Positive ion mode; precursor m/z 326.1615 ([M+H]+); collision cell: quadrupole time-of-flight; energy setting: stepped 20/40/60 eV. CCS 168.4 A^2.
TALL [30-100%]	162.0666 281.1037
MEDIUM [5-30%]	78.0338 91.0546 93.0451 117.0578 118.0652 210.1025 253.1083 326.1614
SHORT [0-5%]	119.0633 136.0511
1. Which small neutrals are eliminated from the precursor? C2H7N (dimethylamine or ethylamine) to 281.1037
2. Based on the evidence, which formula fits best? C17H19N5O2
3. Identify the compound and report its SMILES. c1ccc2nn(CCNc3cccc(C(=O)N(C)C)c3)c(=O)n2c1
